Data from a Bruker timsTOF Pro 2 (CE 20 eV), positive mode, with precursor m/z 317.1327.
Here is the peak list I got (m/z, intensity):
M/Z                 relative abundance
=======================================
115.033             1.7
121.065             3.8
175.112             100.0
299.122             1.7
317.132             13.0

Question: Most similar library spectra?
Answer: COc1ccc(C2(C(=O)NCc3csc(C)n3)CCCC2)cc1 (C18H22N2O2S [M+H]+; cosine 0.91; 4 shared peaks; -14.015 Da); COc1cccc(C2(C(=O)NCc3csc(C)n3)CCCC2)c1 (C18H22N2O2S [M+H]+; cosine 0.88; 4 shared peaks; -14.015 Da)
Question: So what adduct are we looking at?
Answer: [M+H]+
Question: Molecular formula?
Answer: C17H20N2O2S
Question: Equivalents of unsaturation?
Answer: 9
Question: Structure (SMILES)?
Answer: COc1cccc(C2(C(=O)NCc3nccs3)CCCC2)c1
